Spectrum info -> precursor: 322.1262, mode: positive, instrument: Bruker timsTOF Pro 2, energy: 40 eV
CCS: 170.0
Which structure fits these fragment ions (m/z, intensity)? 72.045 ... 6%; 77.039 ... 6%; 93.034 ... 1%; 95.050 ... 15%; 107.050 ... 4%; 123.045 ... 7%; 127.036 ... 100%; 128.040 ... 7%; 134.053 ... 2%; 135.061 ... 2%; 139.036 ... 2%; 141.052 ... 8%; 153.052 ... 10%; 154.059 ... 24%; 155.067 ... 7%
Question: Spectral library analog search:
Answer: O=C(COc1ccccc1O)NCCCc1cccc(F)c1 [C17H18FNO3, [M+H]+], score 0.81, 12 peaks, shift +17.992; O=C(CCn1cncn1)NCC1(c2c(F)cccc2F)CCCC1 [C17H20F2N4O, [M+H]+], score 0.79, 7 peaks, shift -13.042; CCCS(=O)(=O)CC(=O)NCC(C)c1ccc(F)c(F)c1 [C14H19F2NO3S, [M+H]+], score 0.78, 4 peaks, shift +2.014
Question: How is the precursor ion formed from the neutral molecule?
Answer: [M+H]+
Question: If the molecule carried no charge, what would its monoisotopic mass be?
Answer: 321.1176
Question: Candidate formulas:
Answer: C17H20FNO2S (-3.0 ppm), C9H22ClF2N5OS (-3.9 ppm), C17H17F2NO3 (+4.0 ppm), C12H23F4NS2 (-5.9 ppm), C9H21F2N3O5S (+6.0 ppm); 46 CHNOPSFCl formulas within 10 ppm
Question: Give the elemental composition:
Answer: C17H17F2NO3
Question: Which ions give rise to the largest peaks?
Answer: 155.067 C9H9F2+, 154.059 C9H8F2+, 153.052 C9H7F2+, 141.052 C8H7F2+, 127.036 C7H5F2+, 72.045 C3H6NO+
Question: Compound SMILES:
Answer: CC(CNC(=O)COc1ccccc1O)c1ccc(F)cc1F
